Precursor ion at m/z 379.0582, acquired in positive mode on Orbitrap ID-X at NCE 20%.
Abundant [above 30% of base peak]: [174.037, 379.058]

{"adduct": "[M+H]+", "formula": "C17H15FN2O3S2", "smiles": "COc1ccc(F)cc1S(=O)(=O)NCc1cccnc1-c1ccsc1"}
